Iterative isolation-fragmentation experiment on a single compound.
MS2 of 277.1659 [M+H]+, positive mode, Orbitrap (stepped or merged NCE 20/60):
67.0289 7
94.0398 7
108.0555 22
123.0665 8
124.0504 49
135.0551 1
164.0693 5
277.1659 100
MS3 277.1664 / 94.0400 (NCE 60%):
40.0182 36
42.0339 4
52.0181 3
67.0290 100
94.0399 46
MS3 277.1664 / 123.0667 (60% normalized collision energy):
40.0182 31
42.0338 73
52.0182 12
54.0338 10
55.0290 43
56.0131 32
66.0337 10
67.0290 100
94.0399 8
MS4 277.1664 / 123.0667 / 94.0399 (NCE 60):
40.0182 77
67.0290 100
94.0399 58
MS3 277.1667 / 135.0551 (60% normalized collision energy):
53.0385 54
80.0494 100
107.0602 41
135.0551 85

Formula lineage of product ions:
C14H21N4O2+, minus C9H14O2 gives C5H7N4+, minus CH3N gives C4H4N3+
C14H21N4O2+, minus C7H14N2O gives C7H7N2O+
formula	C14H20N4O2
smiles	CCC1CC(Cc2nc(-c3cncn3C)no2)CCO1
